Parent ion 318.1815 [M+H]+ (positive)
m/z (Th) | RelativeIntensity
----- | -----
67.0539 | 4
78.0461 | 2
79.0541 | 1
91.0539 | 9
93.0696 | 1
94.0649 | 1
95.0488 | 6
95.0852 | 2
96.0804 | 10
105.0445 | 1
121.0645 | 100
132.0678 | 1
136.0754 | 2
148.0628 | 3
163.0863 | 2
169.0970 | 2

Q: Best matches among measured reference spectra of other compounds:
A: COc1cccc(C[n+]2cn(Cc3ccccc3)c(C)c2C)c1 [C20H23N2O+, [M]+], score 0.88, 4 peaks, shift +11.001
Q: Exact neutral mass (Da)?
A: 317.1739
Q: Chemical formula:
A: C17H23N3O3
Q: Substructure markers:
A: 121.0645 = methoxybenzyl, 91.0539 = benzyl/tropylium
Q: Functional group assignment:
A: methoxy, secondary amine, benzene ring, piperidine
Q: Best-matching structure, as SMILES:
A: COCC1(c2nc(Cc3ccc(OC)cc3)no2)CCNCC1
Q: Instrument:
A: Orbitrap ID-X
Q: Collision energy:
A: NCE 60
